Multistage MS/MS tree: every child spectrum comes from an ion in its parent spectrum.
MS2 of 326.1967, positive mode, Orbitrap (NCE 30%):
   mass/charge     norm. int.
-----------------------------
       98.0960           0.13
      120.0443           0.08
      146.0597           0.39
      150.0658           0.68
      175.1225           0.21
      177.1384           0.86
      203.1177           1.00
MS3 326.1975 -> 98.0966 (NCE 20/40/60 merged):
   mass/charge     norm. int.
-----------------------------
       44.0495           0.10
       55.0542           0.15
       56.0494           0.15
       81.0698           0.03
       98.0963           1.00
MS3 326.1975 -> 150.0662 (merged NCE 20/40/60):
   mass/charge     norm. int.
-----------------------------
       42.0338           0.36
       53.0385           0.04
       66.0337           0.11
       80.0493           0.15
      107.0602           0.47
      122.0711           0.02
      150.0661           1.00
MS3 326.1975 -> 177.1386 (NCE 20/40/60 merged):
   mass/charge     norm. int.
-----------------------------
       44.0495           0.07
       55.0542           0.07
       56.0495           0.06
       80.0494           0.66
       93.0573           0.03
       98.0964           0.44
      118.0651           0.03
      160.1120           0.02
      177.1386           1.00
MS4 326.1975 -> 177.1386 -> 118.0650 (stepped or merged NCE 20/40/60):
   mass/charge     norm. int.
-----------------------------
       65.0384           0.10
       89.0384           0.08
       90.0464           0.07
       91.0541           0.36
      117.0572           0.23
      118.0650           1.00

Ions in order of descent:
C18H24N5O+ -(C12H12N4O)-> C6H12N+
C18H24N5O+ -(C11H16N2)-> C7H8N3O+
C18H24N5O+ -(C7H7N3O)-> C11H17N2+ -(C3H9N)-> C8H8N+
What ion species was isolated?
[M+H]+
Formula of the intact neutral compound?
C18H23N5O
Proposed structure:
c1(C)nccc(CNC(=O)N2CCCCCC2c2ccncc2)n1
Name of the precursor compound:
N-[(2-methylpyrimidin-4-yl)methyl]-2-(pyridin-4-yl)azepane-1-carboxamide
